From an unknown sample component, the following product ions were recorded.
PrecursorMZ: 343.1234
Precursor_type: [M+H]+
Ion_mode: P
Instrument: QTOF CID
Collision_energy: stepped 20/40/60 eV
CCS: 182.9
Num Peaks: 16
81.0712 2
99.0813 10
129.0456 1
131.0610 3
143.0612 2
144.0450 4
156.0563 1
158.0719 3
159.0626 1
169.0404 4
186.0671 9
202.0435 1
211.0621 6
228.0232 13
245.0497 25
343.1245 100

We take [M+H]+, so the intact neutral weighs 343.1234 - 1.0073 = 342.1161 Da.
Candidates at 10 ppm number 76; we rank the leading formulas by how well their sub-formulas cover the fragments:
C14H19FN4O3S -0.2 ppm, 100%
C9H20ClFN8OS +2.3 ppm, 100%
C15H20FN2O4P +4.8 ppm, 100%
C17H18N4O2S +3.1 ppm, 98%
Result: C17H18N4O2S (+3.1 ppm, RDBE 11). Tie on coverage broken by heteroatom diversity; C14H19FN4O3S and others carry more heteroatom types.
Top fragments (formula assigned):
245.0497 C11H9N4OS+, loss of C6H10O
228.0232 C11H6N3OS+, loss of C6H13NO
211.0621 C11H7N4O+, loss of C6H12OS
99.0813 C6H11O+, loss of C11H8N4OS
Fragment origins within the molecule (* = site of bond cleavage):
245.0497 *Sc1nc2c(cnn2-c2ccccc2)c(=O)[nH]1
211.0621 *c1nc2c(cnn2-c2ccccc2)c(=O)[nH]1
99.0813 *CC1CCOCC1
The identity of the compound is O=c1[nH]c(SCC2CCOCC2)nc2c1cnn2-c1ccccc1, formula C17H18N4O2S.
